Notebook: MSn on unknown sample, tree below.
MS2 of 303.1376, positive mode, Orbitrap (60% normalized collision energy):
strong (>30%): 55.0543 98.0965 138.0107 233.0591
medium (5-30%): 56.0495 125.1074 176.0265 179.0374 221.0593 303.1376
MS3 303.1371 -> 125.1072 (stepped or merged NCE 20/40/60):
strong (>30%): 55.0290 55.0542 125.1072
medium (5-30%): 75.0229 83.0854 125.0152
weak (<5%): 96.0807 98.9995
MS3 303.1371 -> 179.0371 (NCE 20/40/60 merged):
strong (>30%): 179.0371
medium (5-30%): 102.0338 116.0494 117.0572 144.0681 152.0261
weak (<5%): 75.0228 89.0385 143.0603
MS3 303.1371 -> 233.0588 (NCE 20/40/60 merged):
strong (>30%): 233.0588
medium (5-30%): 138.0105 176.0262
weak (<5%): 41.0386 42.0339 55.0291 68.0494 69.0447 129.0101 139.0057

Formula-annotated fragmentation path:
C16H20ClN4+ -(C5H10)-> C11H10ClN4+
Adduct: [M+H]+
Formula: C16H19ClN4
Smiles: Cc1nnc(-c2cccc(Cl)c2)nc1N1CCC(C)CC1
